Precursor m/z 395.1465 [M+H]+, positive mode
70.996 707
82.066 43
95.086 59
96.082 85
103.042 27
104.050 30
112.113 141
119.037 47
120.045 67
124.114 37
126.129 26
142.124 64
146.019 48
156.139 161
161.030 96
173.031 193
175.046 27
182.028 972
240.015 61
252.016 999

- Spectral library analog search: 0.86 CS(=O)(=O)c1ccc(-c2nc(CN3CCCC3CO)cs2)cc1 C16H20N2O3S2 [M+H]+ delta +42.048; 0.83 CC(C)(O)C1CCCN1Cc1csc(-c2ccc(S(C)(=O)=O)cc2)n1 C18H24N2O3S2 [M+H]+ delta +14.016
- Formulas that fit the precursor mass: C19H26N2O3S2 (+1.9 ppm), C15H27Cl2F3N2O2 (-2.4 ppm), C21H24F2O3S (-5.6 ppm), C13H26ClF3N4O2S (-6.3 ppm); 151 CHNOPSFCl formulas within 10 ppm
- Write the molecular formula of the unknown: C19H26N2O3S2
- Precursor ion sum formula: C19H27N2O3S2+
- Major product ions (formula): 252.016 C11H10NO2S2+, 161.030 C9H7NS+, 156.139 C9H18NO+, 112.113 C7H14N+, 96.082 C6H10N+
- What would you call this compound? (1-{[2-(4-methanesulfonylphenyl)-1,3-thiazol-4-yl]methyl}-3-propylpyrrolidin-3-yl)methanol
- Any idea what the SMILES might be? CCCC1(CO)CCN(Cc2csc(-c3ccc(S(C)(=O)=O)cc3)n2)C1
- Instrument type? Bruker timsTOF Pro 2
- CE: 60 eV
- Collision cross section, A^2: 203.2
